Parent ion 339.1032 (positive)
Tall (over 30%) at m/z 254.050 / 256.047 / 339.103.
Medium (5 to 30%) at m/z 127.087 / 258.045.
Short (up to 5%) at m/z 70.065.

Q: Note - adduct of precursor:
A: [M+H]+
Q: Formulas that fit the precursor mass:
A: C17H20Cl2N2O (+1.9 ppm), C10H16F2N6O3S (-4.0 ppm), C14H16FN4O3P (+4.5 ppm), C12H19F5O3S (-4.7 ppm), C9H21ClF2N4O3S (-9.4 ppm); 93 CHNOPSFCl formulas within 10 ppm
Q: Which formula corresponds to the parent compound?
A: C17H20Cl2N2O
Q: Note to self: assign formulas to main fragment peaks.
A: 254.050 C13H14Cl2N+; 127.087 C6H11N2O+
Q: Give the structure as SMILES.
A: C=CCNC(=O)CN1CCC(=Cc2cc(Cl)ccc2Cl)CC1
Q: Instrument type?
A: Bruker timsTOF Pro 2
Q: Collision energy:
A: 20 eV
Q: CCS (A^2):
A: 187.2
